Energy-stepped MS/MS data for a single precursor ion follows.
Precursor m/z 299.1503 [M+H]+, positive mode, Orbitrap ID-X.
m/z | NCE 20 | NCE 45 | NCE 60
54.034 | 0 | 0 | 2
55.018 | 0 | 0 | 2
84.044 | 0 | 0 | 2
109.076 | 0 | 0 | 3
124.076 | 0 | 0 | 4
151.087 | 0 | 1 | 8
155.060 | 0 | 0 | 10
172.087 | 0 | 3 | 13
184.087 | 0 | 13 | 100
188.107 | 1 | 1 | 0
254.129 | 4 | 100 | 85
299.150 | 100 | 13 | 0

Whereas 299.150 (C16H19N4O2+) is the most intense fragment under gentle conditions, 184.087 (C11H10N3+) prevails under harsh ones.
Give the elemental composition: C16H18N4O2. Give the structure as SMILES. NC(=O)C1(O)CCN(c2ccnc(-c3ccccc3)n2)CC1.
